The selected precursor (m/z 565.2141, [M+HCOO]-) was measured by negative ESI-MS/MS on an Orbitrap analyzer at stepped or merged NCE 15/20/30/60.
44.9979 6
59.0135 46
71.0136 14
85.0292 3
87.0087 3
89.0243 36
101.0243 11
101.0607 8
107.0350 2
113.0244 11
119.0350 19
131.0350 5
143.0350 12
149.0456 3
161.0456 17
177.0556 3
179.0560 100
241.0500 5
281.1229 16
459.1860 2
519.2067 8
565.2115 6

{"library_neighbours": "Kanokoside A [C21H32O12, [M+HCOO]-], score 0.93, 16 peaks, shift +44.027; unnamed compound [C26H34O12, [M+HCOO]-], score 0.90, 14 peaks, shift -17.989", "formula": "C23H36O13", "np_class": "Terpenoids; Monoterpenoids", "smiles": "CC(=O)OCC1(O)C(O)CC2C(COC3OC(CO)C(O)C(O)C3O)=COC(OC(=O)CC(C)C)C21", "reported_from": "Viburnum suspensum"}
